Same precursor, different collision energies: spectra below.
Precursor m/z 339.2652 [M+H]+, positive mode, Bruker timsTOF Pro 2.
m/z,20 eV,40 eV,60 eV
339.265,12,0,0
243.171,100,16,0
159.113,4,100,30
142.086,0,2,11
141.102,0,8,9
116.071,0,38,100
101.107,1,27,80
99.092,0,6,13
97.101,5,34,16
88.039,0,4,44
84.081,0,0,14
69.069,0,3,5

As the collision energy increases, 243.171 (C12H23N2O3+) gives way to 116.071 (C5H10NO2+) as the dominant ion.
Q: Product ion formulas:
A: 243.171 C12H23N2O3+, 159.113 C7H15N2O2+, 142.086 C7H12NO2+, 116.071 C5H10NO2+, 101.107 C5H13N2+, 99.092 C5H11N2+, 97.101 C7H13+, 88.039 C3H6NO2+
Q: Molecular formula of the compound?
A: C19H34N2O3
Q: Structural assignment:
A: CC1CCCCC1OCC(=O)N1CCCN(C(=O)C(C)(C)C)CC1
